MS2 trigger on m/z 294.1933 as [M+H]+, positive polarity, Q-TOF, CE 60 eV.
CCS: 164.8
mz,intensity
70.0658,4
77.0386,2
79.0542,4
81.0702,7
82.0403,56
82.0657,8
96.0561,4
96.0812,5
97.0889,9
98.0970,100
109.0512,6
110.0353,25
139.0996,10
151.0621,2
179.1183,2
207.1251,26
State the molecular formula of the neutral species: C14H23N5O2. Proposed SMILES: c1(CC(=O)N2CCCCC2CN2CCOCC2)nc[nH]n1.
